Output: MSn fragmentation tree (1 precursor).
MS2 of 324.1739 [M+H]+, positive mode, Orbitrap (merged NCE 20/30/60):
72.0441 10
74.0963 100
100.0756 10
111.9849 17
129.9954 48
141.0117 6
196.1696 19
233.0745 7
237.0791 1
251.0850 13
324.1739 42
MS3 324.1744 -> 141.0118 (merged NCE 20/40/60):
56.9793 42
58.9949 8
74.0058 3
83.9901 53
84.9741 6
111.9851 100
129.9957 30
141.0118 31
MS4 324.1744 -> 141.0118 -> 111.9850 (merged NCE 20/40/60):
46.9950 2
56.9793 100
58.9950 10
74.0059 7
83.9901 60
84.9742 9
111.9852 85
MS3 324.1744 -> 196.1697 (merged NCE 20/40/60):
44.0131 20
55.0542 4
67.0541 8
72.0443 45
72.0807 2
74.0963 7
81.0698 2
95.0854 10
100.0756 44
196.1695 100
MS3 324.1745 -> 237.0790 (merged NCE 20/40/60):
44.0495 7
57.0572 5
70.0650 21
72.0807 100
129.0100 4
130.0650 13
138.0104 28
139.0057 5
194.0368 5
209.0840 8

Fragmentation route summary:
C16H26N3O2S+ -(C11H21NO)-> C5H5N2OS+ -(CH3N)-> C4H2NOS+
C16H26N3O2S+ -(C4H4N2OS)-> C12H22NO+
1. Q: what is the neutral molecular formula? C16H25N3O2S
2. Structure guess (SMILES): CCN(CC)C(=O)CCC1CCN(C(=O)c2ccsn2)CC1
